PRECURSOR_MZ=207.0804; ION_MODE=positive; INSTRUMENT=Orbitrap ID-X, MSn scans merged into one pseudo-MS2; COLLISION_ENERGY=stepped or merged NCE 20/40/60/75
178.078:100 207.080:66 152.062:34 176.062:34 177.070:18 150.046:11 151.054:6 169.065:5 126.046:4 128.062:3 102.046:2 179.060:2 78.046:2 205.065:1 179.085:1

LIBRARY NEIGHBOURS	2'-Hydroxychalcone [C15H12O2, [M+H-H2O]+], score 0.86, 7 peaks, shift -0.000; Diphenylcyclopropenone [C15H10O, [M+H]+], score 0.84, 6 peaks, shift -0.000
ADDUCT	[M+H-H2O]+
NEUTRAL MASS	224.0837
FORMULA	C15H12O2
FRAGMENTS	178.078 C14H10+; 177.070 C14H9+
NEUTRAL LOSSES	CH2O (formaldehyde) to 177.070
NAME	2-Hydroxychalcone
SMILES	O=C(C=Cc1ccccc1O)c1ccccc1
